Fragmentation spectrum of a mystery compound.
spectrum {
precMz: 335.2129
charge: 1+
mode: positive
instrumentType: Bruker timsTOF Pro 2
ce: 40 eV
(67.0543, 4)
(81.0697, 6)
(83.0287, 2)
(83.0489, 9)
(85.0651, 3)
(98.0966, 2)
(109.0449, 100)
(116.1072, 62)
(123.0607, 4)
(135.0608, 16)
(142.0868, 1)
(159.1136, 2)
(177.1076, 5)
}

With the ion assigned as [M+H]+, the free molecule has mass 335.2129 - 1.0073 = 334.2056.
My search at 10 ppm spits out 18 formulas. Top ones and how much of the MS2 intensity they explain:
C19H27FN2O2 -0.1 ppm, 99%
C12H24F2N8O +4.5 ppm, 89%
C15H23FN8 +7.9 ppm, 63%
Note: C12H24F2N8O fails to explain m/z 159.1136, but C19H27FN2O2 accounts for it as C7H15N2O2+.
C19H27FN2O2 (-0.1 ppm, RDBE 7) gives the best fit to the product ions.
Main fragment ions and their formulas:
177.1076 C12H14F+, loss of C7H14N2O2
135.0608 C9H8F+, loss of C10H20N2O2
123.0607 C8H8F+, loss of C11H20N2O2
116.1072 C6H14NO+, loss of C13H14FNO
109.0449 C7H6F+, loss of C12H22N2O2; fluorobenzyl
83.0489 C5H7O+, loss of C14H21FN2O
81.0697 C6H9+, loss of C13H19FN2O2
67.0543 C5H7+, loss of C14H21FN2O2
Substructure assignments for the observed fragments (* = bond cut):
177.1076 *C(c1ccccc1F)C1CCCC1
116.1072 *N(C)CC1CCOC1
109.0449 *C(*)c1ccccc1F
83.0489 *CC1CCOC1
In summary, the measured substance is CN(CC1CCOC1)C(=O)NC(c1ccccc1F)C1CCCC1, of composition C19H27FN2O2.
